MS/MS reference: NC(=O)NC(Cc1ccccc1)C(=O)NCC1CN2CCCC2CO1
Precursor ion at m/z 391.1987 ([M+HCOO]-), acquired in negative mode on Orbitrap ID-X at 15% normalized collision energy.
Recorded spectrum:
   Product m/z          Abund     assignment
--------------------------------------------
       391.199             10
       345.193             49    C18H25N4O3-
       302.187             15    C17H24N3O2-
       285.161              2    C17H21N2O2-
        44.998            100
        41.998              8           CNO-
